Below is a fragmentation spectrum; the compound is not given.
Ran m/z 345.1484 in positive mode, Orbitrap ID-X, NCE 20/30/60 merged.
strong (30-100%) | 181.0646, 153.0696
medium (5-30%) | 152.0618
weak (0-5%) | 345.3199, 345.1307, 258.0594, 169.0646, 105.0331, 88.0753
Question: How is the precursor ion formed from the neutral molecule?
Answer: [M+H]+
Question: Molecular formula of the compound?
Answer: C23H20O3
Question: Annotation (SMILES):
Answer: CCc1ccc(C(=O)COC(=O)c2ccccc2-c2ccccc2)cc1
Question: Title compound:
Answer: 2-(4-ethylphenyl)-2-oxoethyl [1,1'-biphenyl]-2-carboxylate
